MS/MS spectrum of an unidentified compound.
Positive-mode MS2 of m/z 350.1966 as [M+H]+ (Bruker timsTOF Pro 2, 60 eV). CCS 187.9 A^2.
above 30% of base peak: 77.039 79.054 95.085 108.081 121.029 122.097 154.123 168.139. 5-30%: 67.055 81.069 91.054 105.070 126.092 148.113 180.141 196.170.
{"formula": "C19H27NO5", "smiles": "c1cc(OCC(O)CN2CC3(CCOCC3)CC2C)ccc1C(=O)O"}
